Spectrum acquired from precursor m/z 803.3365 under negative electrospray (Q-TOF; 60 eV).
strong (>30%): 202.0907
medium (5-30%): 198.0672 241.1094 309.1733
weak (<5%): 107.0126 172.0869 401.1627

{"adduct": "[2M-H]-", "formula": "C20H26N4O3S", "smiles": "O=C(Nc1cnn(Cc2ccccc2)c1)N1CCS(=O)(=O)C2(CCCCC2)C1"}
